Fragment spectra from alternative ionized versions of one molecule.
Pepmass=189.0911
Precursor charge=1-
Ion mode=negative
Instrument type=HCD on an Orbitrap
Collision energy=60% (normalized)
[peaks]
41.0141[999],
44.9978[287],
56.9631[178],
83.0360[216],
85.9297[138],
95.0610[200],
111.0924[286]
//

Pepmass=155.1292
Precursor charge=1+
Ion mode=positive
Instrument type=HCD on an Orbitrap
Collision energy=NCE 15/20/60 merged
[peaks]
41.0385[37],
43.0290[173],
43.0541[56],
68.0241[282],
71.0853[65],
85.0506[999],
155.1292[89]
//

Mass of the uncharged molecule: 154.1217 from 189.0911 as [M+Cl]-; 154.1219 from 155.1292 as [M+H]+.
1. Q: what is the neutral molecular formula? C7H14N4
2. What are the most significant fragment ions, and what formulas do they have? from the [M+Cl]- precursor, 111.0924 C6H11N2-, 95.0610 C5H7N2-, 83.0360 C2H3N4-, 41.0141 CHN2-
3. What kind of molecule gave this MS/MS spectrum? Guanidines
4. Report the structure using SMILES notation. CC(C)(CC)N=C(N)NC#N
5. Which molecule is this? Guancydine
